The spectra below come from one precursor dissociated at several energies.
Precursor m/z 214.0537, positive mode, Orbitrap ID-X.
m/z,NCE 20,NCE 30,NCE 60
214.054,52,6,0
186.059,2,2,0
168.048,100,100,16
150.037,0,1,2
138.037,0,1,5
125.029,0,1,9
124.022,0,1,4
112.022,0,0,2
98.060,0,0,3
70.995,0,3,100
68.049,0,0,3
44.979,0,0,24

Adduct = [M+H]+
Formula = C9H11NO3S
Smiles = O=C(O)Cc1csc(C2CCOC2)n1
